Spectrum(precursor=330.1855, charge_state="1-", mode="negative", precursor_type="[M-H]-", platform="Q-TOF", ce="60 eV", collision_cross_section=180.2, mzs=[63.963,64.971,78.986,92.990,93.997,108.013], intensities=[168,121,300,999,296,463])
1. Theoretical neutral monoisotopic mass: 331.1930
2. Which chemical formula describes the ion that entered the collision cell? C15H28N3O3S-
3. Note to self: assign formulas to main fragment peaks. 108.013 C2H6NO2S-, 93.997 CH4NO2S-, 92.990 CH3NO2S-, 78.986 CH3O2S-, 63.963 O2S-
4. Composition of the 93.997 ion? CH4NO2S-
5. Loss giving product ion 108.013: C13H22N2O
6. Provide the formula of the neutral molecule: C15H29N3O3S
7. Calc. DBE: 3
8. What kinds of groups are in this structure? sulfonamide, urea
9. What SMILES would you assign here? CNS(=O)(=O)CCNC(=O)N1CCCC2(CCCCC2)CC1
